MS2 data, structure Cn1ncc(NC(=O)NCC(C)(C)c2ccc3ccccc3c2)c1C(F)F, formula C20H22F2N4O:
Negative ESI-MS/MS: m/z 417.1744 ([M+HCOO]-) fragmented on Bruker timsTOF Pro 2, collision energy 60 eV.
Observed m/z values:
79.0302 (17)(C4H3N2-) 105.0323 (17) 120.0200 (49)(C5H2N3O-) 126.0469 (100)(C5H5FN3-) 134.0359 (34)(C6H4N3O-) 135.0446 (28) 147.0311 (36)(C6H3N4O-) 162.0548 (37)
